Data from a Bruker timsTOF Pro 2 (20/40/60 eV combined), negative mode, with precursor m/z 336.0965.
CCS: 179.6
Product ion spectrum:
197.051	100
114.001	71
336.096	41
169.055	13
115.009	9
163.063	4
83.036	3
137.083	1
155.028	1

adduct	[M-H]-
neutral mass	337.1031
precursor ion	C14H18N5OS2-
fragments	197.051 C7H9N4OS-; 169.055 C6H9N4S-; 115.009 C2H3N4S-; 83.036 C2H3N4-
formula	C14H19N5OS2
rdbe	8
groups	amide; thioether; thiophene
smiles	CC(C)C(Sc1nnc(N)[nH]1)C(=O)N1CCc2sccc2C1
name	2-[(5-amino-4H-1,2,4-triazol-3-yl)sulfanyl]-3-methyl-1-{4H,5H,6H,7H-thieno[3,2-c]pyridin-5-yl}butan-1-one
